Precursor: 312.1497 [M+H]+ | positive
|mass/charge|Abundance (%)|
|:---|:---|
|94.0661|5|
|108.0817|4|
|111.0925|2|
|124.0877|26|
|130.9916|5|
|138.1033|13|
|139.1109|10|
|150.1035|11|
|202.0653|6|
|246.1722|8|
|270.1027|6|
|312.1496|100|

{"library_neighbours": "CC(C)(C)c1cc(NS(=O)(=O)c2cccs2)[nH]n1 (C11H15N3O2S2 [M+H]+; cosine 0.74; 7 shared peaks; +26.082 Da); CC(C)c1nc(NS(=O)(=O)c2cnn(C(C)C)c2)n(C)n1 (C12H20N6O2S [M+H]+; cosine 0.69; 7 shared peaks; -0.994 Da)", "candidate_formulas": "C13H27ClNO3P (+2.3 ppm), C11H26N3O3PS (-2.7 ppm), C13H21N5O2S (+2.7 ppm), C11H23FN3O4P (+4.5 ppm), C8H22ClN9S (+5.4 ppm); 29 CHNOPSFCl formulas within 10 ppm", "formula": "C13H21N5O2S", "fragments": "270.1027 C10H16N5O2S+, 202.0653 C7H12N3O2S+, 138.1033 C7H12N3+, 130.9916 C3H3N2O2S+, 124.0877 C6H10N3+, 108.0817 C7H10N+, 94.0661 C6H8N+", "neutral_losses": "C3H6 (propene) to 270.1027", "smiles": "CC(C)n1cc(S(=O)(=O)Nc2cc(C(C)(C)C)n[nH]2)cn1", "instrument": "Bruker timsTOF Pro 2", "collision_energy": "stepped 20/40/60 eV", "ccs": "181.3"}
